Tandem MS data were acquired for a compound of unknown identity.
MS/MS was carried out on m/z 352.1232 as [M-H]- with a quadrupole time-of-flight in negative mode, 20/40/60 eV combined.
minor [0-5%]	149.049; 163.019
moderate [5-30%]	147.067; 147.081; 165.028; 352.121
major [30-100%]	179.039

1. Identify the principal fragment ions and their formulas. 179.039 C7H7N4S-
2. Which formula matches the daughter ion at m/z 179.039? C7H7N4S-
3. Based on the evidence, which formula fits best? C18H19N5OS
4. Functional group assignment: amide; thioether; benzene ring; pyrazole; pyrimidine
5. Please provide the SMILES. Cn1ncc2c(SCC(=O)NC3CCCc4ccccc43)ncnc21
